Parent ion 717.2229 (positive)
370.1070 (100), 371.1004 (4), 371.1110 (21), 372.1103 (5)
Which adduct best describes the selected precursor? [2M+Na]+. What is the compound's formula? C18H18FNO5. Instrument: Bruker timsTOF Pro 2. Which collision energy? 40 eV. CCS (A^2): 244.2.
